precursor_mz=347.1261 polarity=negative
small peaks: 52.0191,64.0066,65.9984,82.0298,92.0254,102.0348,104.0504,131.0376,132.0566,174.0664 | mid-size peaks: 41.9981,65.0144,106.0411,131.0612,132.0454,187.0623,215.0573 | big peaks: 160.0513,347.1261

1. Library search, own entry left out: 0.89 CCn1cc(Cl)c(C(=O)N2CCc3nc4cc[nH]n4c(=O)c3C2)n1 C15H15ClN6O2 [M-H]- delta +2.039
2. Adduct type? [M-H]-
3. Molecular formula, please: C18H16N6O2
4. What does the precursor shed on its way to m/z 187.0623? C9H8N2O
5. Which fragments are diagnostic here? 41.9981 = cyanate
6. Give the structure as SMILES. Cn1nc(C(=O)N2CCc3nc4cc[nH]n4c(=O)c3C2)c2ccccc21
7. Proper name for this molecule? 7-[(1-methyl-1H-indazol-3-yl)carbonyl]-5,6,7,8-tetrahydropyrazolo[1,5-a]pyrido[4,3-d]pyrimidin-9(1H)-one
8. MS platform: Orbitrap ID-X, MSn scans merged into one pseudo-MS2
9. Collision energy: merged NCE 20/40/45/60
